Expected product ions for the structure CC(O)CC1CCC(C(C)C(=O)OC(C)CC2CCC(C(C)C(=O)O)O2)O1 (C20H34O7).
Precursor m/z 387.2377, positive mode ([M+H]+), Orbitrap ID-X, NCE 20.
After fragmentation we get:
(93.070 0.036) / (111.081 0.119) / (121.101 0.095) / (125.060 0.037) / (143.071 0.414) / (167.107 0.787) / (185.118 1.000) / (203.128 0.323)
